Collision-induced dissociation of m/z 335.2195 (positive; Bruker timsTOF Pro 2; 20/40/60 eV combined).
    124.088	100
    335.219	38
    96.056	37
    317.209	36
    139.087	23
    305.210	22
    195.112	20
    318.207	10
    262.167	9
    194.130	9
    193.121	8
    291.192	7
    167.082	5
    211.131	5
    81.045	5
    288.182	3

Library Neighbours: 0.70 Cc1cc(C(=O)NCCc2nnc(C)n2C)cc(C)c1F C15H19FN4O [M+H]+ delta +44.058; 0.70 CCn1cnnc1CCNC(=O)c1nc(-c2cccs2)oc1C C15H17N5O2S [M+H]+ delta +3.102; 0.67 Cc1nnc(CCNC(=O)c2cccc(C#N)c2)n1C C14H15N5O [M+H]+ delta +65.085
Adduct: [M+H]+
Formula: C16H26N6O2
Precursor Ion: C16H27N6O2+
Fragments: 317.209 C16H25N6O+; 124.088 C6H10N3+; 96.056 C4H6N3+
Groups: methoxy; secondary amine; pyrazole
Smiles: CCn1nc(C)c(CNC2CCOC2c2cnn(CCOC)c2)n1
